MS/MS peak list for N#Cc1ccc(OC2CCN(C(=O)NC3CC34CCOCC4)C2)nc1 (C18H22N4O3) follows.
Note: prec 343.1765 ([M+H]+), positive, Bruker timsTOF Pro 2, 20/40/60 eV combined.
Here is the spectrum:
peak;mz;Int.;assignment
1;70.065;8;C4H8N+
2;96.045;5;C5H6NO+
3;103.030;9;C6H3N2+
4;111.081;4;C7H11O+
5;121.040;17;C6H5N2O+
6;154.087;4;C8H12NO2+
7;173.072;10;C10H9N2O+
8;190.098;4;C10H12N3O+
9;216.077;100;C11H10N3O2+
10;233.104;5;C11H13N4O2+
11;245.103;3;C12H13N4O2+
12;343.177;20;C18H23N4O3+
CCS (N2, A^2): 191.3
